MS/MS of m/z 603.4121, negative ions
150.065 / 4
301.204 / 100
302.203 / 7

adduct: [2M-H]-
formula: C17H26N4O
smiles: O=C(CCCCc1c[nH]nn1)NC12CC3CC(CC(C3)C1)C2
instrument: Bruker timsTOF Pro 2
collision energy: stepped 20/40/60 eV
ccs: 245.9
